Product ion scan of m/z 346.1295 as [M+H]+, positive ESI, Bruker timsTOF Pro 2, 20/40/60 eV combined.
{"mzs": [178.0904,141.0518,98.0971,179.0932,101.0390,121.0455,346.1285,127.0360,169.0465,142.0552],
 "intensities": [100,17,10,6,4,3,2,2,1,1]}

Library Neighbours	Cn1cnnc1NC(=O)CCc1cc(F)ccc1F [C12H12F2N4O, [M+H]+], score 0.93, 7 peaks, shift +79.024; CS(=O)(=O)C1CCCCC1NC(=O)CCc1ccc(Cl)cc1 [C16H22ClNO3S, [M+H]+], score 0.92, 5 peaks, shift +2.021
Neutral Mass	345.1210
Candidate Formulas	C14H15F4N5O (+2.8 ppm), C16H21F2NO3S (+3.5 ppm), C17H14F3N5 (+6.1 ppm), C8H21Cl2N9O2 (+7.8 ppm), C9H18F3N7O2S (+8.0 ppm); 63 CHNOPSFCl formulas within 10 ppm
Formula	C16H21F2NO3S
Fragments	178.0904 C7H16NO2S+; 141.0518 C8H7F2+; 101.0390 C8H5+; 98.0971 C6H12N+
Groups	amide; sulfone; benzene ring; aryl fluoride
Smiles	CN(C(=O)CCc1cccc(F)c1F)C1CCCC1S(C)(=O)=O
Name	3-(2,3-difluorophenyl)-N-(2-methanesulfonylcyclopentyl)-N-methylpropanamide
